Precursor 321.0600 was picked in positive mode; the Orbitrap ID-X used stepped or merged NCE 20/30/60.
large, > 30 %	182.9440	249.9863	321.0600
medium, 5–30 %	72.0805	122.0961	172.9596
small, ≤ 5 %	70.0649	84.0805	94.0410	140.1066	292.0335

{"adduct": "[M+H]+", "diagnostic_ions": "70.0649 = pyrrolinium (proline/pyrrolidine immonium)", "formula": "C15H17BrN2O", "groups": "amide, tertiary amine, benzene ring, pyrrolidine, aryl bromide, alkyne", "smiles": "O=C(NCC#CCN1CCCC1)c1ccc(Br)cc1"}
